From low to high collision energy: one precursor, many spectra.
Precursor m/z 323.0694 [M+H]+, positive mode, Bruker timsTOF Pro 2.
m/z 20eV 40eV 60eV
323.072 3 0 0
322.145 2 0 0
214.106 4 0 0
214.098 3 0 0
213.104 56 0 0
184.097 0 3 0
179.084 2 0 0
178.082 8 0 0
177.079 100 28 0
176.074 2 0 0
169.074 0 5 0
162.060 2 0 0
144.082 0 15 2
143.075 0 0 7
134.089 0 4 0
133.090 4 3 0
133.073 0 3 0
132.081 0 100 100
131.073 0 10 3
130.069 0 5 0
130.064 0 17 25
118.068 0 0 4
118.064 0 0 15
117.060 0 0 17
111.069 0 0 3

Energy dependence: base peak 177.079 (C10H11NO2+) at low CE -> 132.081 (C9H10N+) at high CE.
Q: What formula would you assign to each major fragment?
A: 177.079 C10H11NO2+; 132.081 C9H10N+; 131.073 C9H9N+; 118.064 C8H8N+
Q: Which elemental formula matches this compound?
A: C14H14N2O5S
Q: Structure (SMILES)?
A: O=C(O)C1CCN(S(=O)(=O)Cc2ccon2)c2ccccc21
Q: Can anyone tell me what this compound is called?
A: 1-[(1,2-oxazol-3-yl)methanesulfonyl]-1,2,3,4-tetrahydroquinoline-4-carboxylic acid
